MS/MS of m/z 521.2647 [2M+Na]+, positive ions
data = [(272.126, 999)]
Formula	C14H19NO3
Fragments	272.126 C14H19NNaO3+
Instrument	Bruker timsTOF Pro 2
Collision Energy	20 eV
Ccs	243.4
